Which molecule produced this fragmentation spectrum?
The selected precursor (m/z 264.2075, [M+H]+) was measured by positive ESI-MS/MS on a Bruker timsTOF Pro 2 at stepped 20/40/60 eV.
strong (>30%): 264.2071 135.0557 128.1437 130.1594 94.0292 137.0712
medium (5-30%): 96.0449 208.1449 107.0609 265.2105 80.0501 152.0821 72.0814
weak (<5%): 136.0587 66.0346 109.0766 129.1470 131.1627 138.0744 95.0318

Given [M+H]+, one obtains M = 264.2075 - 1.0073 = 263.2002 Da.
Entry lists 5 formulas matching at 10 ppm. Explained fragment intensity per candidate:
C15H25N3O +1.8 ppm, 91%
C12H26FN3O2 -2.6 ppm, 26%
C8H22FN9 +7.6 ppm, 24%
Top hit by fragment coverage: C15H25N3O [+1.8 ppm, RDBE 5]
Which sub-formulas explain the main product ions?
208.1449 C11H18N3O+, loss of butene (C4H8)
137.0712 C7H9N2O+, loss of C8H17N
135.0557 C7H7N2O+, loss of C8H19N
130.1594 C8H20N+, loss of C7H6N2O
128.1437 C8H18N+, loss of C7H8N2O
107.0609 C6H7N2+, loss of C9H19NO
96.0449 C5H6NO+, loss of C10H20N2
Observed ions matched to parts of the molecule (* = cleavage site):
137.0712 *C(=O)c1cnc(C)nc1C
135.0557 *C(=O)c1cnc(C)nc1C
130.1594 *N(CCCC)C(C)CC
128.1437 *N(CCCC)C(C)CC
Pretty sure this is CCCCN(C(=O)c1cnc(C)nc1C)C(C)CC - formula checks out as C15H25N3O.
